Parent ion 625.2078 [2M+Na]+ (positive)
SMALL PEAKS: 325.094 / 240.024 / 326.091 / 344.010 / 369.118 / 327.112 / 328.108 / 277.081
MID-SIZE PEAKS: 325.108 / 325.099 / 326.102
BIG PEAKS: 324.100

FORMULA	C12H19N3O4S
SMILES	Cc1cc(C(=O)N2CCCCC2CNS(C)(=O)=O)on1
INSTRUMENT	Bruker timsTOF Pro 2
COLLISION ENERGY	40 eV
